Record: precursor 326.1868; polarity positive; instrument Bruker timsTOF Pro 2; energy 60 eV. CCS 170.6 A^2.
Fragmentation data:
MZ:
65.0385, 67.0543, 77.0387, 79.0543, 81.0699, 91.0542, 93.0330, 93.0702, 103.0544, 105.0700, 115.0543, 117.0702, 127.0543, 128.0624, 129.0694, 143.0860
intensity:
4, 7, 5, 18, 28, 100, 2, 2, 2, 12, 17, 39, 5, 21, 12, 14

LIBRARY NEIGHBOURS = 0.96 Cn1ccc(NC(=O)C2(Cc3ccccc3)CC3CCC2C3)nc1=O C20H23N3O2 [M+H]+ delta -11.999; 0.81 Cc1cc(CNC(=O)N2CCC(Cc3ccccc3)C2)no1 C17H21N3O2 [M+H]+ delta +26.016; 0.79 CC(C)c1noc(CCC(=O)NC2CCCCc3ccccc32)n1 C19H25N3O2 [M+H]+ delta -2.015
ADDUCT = [M+H]+
NEUTRAL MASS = 325.1790
FORMULA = C19H23N3O2
FRAGMENTS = 128.0624 C10H8+; 117.0702 C9H9+; 91.0542 C7H7+; 81.0699 C6H9+; 79.0543 C6H7+
DIAGNOSTIC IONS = 91.0542 = benzyl/tropylium, 77.0387 = phenyl
SMILES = CC(NC(=O)C1(Cc2ccccc2)CC2CCC1C2)c1ncon1
